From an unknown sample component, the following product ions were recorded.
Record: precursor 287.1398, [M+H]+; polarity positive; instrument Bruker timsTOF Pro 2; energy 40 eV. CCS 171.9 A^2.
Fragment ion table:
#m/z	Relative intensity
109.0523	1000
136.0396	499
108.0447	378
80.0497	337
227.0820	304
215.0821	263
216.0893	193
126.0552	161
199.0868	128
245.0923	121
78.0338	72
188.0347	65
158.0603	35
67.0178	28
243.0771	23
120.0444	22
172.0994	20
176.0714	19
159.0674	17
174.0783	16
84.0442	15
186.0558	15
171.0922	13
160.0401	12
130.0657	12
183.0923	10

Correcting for [M+H]+, the parent compound comes out at 287.1398 - 1.0073 = 286.1325 Da.
Within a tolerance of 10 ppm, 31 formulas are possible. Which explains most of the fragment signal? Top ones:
C16H18N2O3 +2.7 ppm, 99%
C10H19N6O2P +6.3 ppm, 93%
C9H15FN8O2 +8.1 ppm, 92%
Since C16H18N2O3 explains more fragment intensity than any rival, it was chosen (+2.7 ppm, RDBE 9).
Explaining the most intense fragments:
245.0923 C13H13N2O3+, loss of propene (C3H6)
227.0820 C13H11N2O2+, loss of C3H8O
216.0893 C12H12N2O2+, loss of C4H7O
215.0821 C12H11N2O2+, loss of C4H8O
199.0868 C12H11N2O+, loss of C4H8O2
136.0396 C7H6NO2+, loss of C9H13NO
109.0523 C6H7NO+, loss of C10H12NO2
108.0447 C6H6NO+, loss of C10H13NO2
80.0497 C5H6N+, loss of C11H13NO3
Substructure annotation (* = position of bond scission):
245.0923 *Oc1ccccc1NC(=O)c1ccn(C)c(=O)c1
227.0820 *c1ccccc1NC(=O)c1ccn(C)c(=O)c1
215.0821 *c1ccccc1NC(=O)c1ccn(*)c(=O)c1
136.0396 *C(=O)c1ccn(C)c(=O)c1
Correct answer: CC(C)Oc1ccccc1NC(=O)c1ccn(C)c(=O)c1 with formula C16H18N2O3
Other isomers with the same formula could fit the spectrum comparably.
